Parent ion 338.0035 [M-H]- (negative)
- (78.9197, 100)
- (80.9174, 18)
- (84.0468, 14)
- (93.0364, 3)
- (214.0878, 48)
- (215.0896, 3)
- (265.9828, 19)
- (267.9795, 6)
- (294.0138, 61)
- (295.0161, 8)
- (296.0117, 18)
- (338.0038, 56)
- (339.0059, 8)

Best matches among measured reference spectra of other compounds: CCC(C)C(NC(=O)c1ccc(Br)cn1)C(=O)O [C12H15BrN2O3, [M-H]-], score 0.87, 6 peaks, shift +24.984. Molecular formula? C14H14BrNO4. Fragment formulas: 294.0138 C13H13BrNO2-, 265.9828 C11H9BrNO2-, 214.0878 C13H12NO2-, 84.0468 C4H6NO-, 78.9197 Br-. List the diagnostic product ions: 78.9197 = bromide. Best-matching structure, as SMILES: C1CC1(C(=O)O)C(=O)NC1CCOc2c(Br)cccc21. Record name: 1-[(8-bromo-3,4-dihydro-2H-1-benzopyran-4-yl)carbamoyl]cyclopropane-1-carboxylic acid. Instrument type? Bruker timsTOF Pro 2. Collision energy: stepped 20/40/60 eV. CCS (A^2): 173.3.
